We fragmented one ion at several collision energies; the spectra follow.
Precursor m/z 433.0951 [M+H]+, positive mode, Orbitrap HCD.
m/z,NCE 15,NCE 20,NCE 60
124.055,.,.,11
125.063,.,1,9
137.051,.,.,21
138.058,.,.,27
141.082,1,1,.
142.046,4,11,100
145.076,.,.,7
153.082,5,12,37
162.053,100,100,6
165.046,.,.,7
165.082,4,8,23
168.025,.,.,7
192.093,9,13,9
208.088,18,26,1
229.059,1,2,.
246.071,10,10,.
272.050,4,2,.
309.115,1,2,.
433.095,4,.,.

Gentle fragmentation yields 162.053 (C7H7F3N+) as the main ion, while stronger fragmentation makes 142.046 (C7H6F2N+) the main ion.
Formula	C17H16F4N4O3S
Smiles	CN1c2ccc(F)cc2N(CCNC(=O)Nc2ccccc2C(F)(F)F)S1(=O)=O
